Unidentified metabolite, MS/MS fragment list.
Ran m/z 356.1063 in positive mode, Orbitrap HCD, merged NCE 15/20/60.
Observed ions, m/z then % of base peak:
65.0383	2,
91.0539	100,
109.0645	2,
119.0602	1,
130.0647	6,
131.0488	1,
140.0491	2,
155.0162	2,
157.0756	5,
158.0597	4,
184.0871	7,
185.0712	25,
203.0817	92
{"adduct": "[M+H]+", "formula": "C18H17N3O3S", "groups": "amide; sulfonamide; benzene ring; pyrazole", "smiles": "Cc1ccc(S(=O)(=O)NC(=O)c2ccn(Cc3ccccc3)n2)cc1"}
